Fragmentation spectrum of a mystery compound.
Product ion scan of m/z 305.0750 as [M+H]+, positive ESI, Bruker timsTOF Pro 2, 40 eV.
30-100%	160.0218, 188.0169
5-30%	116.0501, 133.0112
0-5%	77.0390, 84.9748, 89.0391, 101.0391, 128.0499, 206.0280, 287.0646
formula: C18H12N2OS
smiles: c1ccc(-c2nc(C(=O)Nc3cccc(C#C)c3)cs2)cc1
